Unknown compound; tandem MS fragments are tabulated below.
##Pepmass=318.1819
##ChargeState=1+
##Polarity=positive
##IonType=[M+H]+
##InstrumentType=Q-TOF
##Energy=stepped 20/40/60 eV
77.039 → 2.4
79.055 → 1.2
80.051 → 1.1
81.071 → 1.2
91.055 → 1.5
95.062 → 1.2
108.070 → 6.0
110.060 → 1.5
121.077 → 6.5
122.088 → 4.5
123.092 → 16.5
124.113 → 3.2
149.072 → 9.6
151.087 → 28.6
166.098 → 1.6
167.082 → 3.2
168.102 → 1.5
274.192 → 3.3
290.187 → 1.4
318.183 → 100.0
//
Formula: C17H23N3O3
Name: 1-(3-ethyl-6-methylpyridazine-4-carbonyl)-octahydro-1H-indole-2-carboxylic acid
Smiles: CCc1nnc(C)cc1C(=O)N1C(C(=O)O)CC2CCCCC21
